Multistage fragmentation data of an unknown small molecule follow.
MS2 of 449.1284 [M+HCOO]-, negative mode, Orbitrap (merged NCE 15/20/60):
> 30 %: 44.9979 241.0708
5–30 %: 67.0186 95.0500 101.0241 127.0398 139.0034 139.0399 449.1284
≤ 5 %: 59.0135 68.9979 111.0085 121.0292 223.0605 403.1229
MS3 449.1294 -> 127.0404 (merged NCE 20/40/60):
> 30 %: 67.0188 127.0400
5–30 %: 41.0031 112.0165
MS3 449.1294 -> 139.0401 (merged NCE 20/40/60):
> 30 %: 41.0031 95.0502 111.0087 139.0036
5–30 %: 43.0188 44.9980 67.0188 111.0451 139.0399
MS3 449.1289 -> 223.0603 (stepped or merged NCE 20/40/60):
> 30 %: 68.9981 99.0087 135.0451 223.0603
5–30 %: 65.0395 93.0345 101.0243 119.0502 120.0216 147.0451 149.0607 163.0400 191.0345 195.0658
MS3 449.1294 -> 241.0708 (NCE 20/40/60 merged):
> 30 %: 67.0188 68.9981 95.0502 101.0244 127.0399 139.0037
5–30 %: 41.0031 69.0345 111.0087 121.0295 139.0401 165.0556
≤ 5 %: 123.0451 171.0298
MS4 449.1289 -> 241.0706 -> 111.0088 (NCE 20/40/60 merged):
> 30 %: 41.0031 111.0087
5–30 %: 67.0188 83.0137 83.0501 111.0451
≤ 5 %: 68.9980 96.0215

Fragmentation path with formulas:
C18H25O13- -(C12H18O10)-> C6H7O3-
C18H25O13- -(C11H18O10)-> C7H7O3-
C18H25O13- -(C7H14O8)-> C11H11O5-
C18H25O13- -(C7H12O7)-> C11H13O6- -(C6H10O3)-> C5H3O3-
Q: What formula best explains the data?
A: C17H24O11
Q: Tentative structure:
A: C1(OC2OC(CO)C(O)C(O)C2O)OC=C(C(=O)OC)C2(O)C(=O)CC(C)C12
Q: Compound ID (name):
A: Hastatoside
